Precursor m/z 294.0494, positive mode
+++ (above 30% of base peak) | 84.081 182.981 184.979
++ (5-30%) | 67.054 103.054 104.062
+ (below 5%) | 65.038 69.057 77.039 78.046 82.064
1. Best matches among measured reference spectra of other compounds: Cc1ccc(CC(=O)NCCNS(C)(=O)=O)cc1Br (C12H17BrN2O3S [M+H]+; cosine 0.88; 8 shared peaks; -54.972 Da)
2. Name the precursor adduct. [M+H-H2O]+
3. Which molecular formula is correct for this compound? C14H18BrNO2
4. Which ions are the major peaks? 182.981 C8H8Br+, 104.062 C8H8+, 103.054 C8H7+, 84.081 C5H10N+, 67.054 C5H7+, 65.038 C5H5+
5. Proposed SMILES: Cc1cc(Br)ccc1CC(=O)NCC(O)C1CC1
6. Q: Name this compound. 2-(4-bromo-2-methylphenyl)-N-(2-cyclopropyl-2-hydroxyethyl)acetamide
7. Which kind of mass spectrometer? Bruker timsTOF Pro 2
8. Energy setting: 40 eV
9. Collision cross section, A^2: 162.0
